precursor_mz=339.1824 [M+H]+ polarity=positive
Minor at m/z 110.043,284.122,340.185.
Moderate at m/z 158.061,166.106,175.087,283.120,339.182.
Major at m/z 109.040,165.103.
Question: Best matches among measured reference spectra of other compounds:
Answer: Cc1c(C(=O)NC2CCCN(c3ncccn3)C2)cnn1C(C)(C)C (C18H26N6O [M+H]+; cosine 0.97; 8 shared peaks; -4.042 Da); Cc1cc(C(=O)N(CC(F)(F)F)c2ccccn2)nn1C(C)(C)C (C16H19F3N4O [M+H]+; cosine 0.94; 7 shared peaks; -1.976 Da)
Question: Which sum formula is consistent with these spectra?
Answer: C19H22N4O2
Question: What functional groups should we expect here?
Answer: amide, benzene ring, pyrazole
Question: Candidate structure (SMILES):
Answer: Cc1nn(C(C)(C)C)cc1C(=O)NCc1ncc(-c2ccccc2)o1
Question: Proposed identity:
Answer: 1-tert-butyl-3-methyl-N-[(5-phenyl-1,3-oxazol-2-yl)methyl]-1H-pyrazole-4-carboxamide
Question: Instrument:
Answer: Bruker timsTOF Pro 2
Question: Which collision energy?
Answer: 20 eV
Question: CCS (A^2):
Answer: 195.4
